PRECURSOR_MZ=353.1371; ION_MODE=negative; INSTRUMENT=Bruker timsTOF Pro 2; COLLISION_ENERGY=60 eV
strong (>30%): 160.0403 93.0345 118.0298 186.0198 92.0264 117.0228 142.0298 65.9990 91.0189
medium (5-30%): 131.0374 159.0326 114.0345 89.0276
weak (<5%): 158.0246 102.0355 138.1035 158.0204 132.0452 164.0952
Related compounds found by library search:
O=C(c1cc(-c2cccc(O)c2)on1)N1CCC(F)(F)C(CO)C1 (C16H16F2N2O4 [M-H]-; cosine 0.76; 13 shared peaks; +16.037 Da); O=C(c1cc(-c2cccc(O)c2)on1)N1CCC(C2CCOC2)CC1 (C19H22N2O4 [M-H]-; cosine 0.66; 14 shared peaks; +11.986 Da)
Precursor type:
[M-H]-
neutral_monoisotopic_mass:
354.1440
Empirical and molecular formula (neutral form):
C17H18N6O3
Determine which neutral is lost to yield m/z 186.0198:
C7H13N5
Substructures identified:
amide, phenol, benzene ring, piperidine
Enter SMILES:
c1c(C(=O)N2CCC(Cc3nnn[nH]3)CC2)noc1-c1cccc(O)c1
